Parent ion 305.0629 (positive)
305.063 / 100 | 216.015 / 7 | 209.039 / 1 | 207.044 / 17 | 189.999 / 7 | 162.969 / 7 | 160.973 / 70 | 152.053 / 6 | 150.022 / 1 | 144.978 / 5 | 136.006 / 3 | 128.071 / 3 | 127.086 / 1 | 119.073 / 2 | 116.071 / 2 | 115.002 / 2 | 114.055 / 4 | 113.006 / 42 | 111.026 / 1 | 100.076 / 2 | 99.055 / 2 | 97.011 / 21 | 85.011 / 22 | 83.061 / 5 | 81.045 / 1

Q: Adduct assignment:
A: [M+H]+
Q: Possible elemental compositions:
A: C11H16N2O4S2 (+1.6 ppm), C14H13ClN4S (+2.2 ppm), C10H13ClN4O5 (-6.0 ppm), C11H13FN2O5S (+8.9 ppm); 71 CHNOPSFCl formulas within 10 ppm
Q: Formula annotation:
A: C11H16N2O4S2
Q: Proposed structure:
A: c1(S(=O)(=O)N2CC(NC(=O)COC)C2)ccc(C)s1
Q: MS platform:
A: Bruker timsTOF Pro 2
Q: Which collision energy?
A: 20/40/60 eV combined
Q: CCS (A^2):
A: 162.4
